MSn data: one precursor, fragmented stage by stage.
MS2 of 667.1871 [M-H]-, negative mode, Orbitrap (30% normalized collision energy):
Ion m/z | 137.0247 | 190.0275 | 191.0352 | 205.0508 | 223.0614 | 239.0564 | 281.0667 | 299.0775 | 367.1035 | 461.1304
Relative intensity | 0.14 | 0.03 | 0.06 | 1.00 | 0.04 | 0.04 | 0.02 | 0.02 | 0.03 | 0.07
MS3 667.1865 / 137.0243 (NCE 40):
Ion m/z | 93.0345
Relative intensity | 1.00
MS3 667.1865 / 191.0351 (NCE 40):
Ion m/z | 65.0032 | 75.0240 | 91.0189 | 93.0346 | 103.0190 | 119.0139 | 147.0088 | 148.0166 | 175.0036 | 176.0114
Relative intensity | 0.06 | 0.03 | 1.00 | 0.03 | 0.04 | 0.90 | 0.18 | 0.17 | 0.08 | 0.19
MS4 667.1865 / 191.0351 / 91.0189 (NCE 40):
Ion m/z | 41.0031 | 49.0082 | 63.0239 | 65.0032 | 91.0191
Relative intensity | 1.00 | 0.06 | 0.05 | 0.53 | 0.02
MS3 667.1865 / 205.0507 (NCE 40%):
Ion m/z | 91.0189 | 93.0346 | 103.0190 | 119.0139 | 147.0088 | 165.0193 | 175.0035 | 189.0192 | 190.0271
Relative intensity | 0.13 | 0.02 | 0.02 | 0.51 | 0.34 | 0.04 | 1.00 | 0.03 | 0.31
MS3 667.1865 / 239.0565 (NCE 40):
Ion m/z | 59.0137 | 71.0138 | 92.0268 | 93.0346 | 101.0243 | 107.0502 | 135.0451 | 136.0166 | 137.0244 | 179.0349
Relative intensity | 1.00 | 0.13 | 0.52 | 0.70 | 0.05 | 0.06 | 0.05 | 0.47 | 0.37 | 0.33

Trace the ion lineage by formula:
C30H35O17-, minus C23H30O14 gives C7H5O3-
C30H35O17-, minus C20H28O13 gives C10H7O4-, minus C4H4O3 gives C6H3O-
C30H35O17-, minus C19H26O13 gives C11H9O4-
C30H35O17-, minus C19H24O11 gives C11H11O6-
FORMULA: C30H36O17
NP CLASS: Shikimates and Phenylpropanoids / Phenylpropanoids (C6-C3) / Cinnamic acids and derivatives
SMILES: COc1cc(C=CC(=O)OC2C(O)C(CO)OC2(CO)OC2OC(COC(=O)c3ccc(O)cc3)C(O)C(O)C2O)cc(OC)c1O
NAME: Tenuifoliside B
